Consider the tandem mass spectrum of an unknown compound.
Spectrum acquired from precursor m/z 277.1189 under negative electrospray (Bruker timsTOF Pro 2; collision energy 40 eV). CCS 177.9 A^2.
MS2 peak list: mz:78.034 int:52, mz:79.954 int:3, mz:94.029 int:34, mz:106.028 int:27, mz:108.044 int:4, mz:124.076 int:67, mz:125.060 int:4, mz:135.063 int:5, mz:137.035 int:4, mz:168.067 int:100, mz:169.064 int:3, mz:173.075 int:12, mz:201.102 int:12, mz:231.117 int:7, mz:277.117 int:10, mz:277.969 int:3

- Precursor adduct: [M-H]-
- Formula: C14H18N2O4
- 2D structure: COc1ncccc1C(=O)NC1CCC(C(=O)O)CC1
